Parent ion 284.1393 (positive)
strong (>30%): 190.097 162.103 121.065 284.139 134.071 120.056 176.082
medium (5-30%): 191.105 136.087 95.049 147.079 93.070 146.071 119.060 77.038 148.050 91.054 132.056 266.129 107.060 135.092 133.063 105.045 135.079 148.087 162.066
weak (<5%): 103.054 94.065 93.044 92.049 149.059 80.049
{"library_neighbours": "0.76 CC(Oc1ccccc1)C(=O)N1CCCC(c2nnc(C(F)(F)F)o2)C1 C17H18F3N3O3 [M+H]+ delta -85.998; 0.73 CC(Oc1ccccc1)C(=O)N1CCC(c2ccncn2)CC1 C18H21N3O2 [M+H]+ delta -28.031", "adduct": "[M+H]+", "formula": "C16H17N3O2", "fragments": "190.097 C10H12N3O+; 162.103 C9H12N3+; 121.065 C8H9O+", "smiles": "CC(Oc1ccccc1)C(=O)Nc1nccnc1C1CC1", "instrument": "Orbitrap ID-X", "collision_energy": "stepped or merged NCE 20/30/60"}
